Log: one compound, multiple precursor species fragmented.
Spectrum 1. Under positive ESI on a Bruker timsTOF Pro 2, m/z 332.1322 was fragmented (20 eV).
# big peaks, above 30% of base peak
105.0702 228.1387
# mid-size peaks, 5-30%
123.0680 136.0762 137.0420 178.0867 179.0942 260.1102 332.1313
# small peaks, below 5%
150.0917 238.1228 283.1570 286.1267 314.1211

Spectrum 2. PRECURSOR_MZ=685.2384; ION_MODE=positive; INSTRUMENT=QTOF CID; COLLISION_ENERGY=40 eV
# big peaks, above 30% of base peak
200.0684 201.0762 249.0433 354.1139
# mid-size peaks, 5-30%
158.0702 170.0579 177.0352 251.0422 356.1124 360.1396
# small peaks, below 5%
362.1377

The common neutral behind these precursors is 331.1249 from 332.1322 as [M+H]+, 331.1246 from 685.2384 as [2M+Na]+.
FORMULA: C18H21NO3S
FRAGMENTS: from the [M+H]+ precursor, 179.0942 C10H13NO2+, 178.0867 C10H12NO2+, 136.0762 C8H10NO+, 123.0680 C7H9NO+, 105.0702 C8H9+
SMILES: COc1ccccc1NC(=O)C(C)S(=O)Cc1cccc(C)c1
